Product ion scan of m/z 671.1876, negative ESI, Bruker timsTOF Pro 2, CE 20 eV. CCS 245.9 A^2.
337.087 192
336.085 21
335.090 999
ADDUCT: [2M-H]-
FORMULA: C15H17ClN4O3
